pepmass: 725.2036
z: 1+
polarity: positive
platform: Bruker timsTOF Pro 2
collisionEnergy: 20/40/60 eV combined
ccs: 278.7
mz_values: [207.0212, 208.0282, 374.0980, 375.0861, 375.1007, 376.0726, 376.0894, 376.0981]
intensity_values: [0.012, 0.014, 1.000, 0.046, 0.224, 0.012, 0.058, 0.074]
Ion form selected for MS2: [2M+Na]+
So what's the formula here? C16H21N3O2S2
Q: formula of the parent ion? C32H42N6NaO4S4+
What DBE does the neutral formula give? 8
